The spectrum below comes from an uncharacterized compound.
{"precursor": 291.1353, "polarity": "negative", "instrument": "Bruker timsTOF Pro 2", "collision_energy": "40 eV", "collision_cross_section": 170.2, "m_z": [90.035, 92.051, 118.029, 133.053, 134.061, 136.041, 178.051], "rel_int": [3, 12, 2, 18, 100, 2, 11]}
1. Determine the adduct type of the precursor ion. [M-H]-
2. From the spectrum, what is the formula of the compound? C15H20N2O4
3. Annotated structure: c1ccc(NC(C)=O)cc1C(=O)OCC(=O)NC(C)(C)C
